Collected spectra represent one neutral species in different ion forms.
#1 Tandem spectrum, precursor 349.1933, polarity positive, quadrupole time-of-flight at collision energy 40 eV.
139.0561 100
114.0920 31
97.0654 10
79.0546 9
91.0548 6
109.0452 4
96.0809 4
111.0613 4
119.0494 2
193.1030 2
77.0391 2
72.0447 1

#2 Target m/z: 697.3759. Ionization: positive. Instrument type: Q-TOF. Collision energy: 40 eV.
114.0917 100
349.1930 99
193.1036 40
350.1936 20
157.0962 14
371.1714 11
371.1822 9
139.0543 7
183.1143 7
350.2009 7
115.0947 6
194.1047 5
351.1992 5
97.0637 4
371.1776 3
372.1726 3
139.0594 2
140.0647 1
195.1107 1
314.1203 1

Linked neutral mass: 348.1860 from 349.1933 as [M+H]+; 348.1843 from 697.3759 as [2M+H]+
formula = C19H25FN2O3
fragments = from the [2M+H]+ precursor, 157.0962 C7H13N2O2+; 114.0917 C6H12NO+; 97.0637 C6H9O+
smiles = c1cc(OCC2CC2)c(F)cc1C(C)NC(=O)NC1CC2CCC1O2
